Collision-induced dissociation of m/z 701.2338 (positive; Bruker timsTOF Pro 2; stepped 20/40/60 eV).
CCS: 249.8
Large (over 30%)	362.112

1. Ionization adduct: [2M+Na]+
2. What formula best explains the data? C18H17N3O4
3. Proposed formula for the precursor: C36H34N6NaO8+
